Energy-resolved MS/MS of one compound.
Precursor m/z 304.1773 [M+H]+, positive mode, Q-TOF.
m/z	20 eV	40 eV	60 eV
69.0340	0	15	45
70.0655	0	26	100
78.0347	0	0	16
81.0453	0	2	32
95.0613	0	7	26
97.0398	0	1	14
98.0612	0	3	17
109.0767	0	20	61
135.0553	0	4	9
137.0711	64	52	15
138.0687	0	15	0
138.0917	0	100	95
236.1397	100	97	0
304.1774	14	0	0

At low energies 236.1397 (C12H18N3O2+) dominates the spectrum; 70.0655 (C4H8N+) does so at high energies.
fragments: 236.1397 C12H18N3O2+, 138.0917 C8H12NO+, 137.0711 C7H9N2O+, 109.0767 C6H9N2+, 98.0612 C5H8NO+, 97.0398 C4H5N2O+, 95.0613 C5H7N2+, 81.0453 C4H5N2+
formula: C15H21N5O2
name: 1-[2-(5-ethyl-1,2,4-oxadiazol-3-yl)pyrrolidin-1-yl]-4-(1H-pyrazol-1-yl)butan-1-one
smiles: CCc1nc(C2CCCN2C(=O)CCCn2cccn2)no1
